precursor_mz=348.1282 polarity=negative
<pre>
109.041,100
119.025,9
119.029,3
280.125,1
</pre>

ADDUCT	[M-H]-
CANDIDATE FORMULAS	C16H17F2N5O2 (+1.3 ppm), C13H18F3N5O3 (-2.0 ppm), C22H15N5 (+7.8 ppm); 64 CHNOPSFCl formulas within 10 ppm
FORMULA	C16H17F2N5O2
SMILES	O=C(Nc1ncccc1OC(F)F)C1CCN(c2cnccn2)CC1
INSTRUMENT	Bruker timsTOF Pro 2
COLLISION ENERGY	60 eV
CCS	179.2
